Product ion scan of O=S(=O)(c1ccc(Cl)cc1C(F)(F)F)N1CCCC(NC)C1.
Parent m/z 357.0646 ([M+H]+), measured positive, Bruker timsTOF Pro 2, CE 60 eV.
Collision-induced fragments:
s, above 30% of base peak: [178.988]
m, 5-30%: [144.018, 147.989, 175.984]
w, below 5%: [82.066, 83.073, 84.081, 134.040, 135.995, 151.990, 164.001, 169.009, 199.957]
